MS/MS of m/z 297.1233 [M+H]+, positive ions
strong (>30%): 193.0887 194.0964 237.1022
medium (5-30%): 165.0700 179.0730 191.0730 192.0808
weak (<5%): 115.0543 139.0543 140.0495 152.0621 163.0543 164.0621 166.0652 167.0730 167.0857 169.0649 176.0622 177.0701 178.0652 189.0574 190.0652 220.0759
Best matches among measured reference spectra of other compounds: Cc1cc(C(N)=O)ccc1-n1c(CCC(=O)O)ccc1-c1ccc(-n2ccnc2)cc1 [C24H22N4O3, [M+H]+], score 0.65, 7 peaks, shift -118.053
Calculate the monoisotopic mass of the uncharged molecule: 296.1161
Which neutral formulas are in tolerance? C17H16N2O3 (-0.2 ppm), C9H18ClFN6O2 (-1.2 ppm), C14H17FN2O4 (-4.1 ppm), C12H16F4N2O2 (+4.2 ppm), C12H25ClN2S2 (+4.2 ppm); 18 CHNOPSFCl formulas within 5 ppm
Neutral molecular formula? C17H16N2O3
What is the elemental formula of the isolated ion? C17H17N2O3+
Peak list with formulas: 237.1022 C15H13N2O+, 194.0964 C14H12N+, 193.0887 C14H11N+, 192.0808 C14H10N+, 179.0730 C13H9N+
Annotated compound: Eslicarbazepine acetate
Give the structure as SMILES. C(N)(=O)N1c2ccccc2CC(OC(C)=O)c2ccccc21
MS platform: Orbitrap ID-X, MSn scans merged into one pseudo-MS2
Energy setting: merged NCE 15/20/40/60
